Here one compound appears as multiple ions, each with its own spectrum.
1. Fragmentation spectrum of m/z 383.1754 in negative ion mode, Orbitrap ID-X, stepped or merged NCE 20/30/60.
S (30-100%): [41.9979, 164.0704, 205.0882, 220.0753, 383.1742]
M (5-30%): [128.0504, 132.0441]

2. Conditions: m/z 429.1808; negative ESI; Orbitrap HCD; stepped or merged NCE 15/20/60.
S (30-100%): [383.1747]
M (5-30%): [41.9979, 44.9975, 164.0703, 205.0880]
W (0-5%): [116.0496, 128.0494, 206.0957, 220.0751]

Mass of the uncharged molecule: 384.1827 from 383.1754 as [M-H]-; 384.1826 from 429.1808 as [M+HCOO]-.
Formula	C25H24N2O2
Fragments	from the [M-H]- precursor, 220.0753 C15H10NO-, 205.0882 C15H11N-, 164.0704 C9H10NO2-, 132.0441 C8H6NO-, 41.9979 CNO-
Smiles	CCOc1ccc(C(=O)NCC(c2ccccc2)c2c[nH]c3ccccc23)cc1
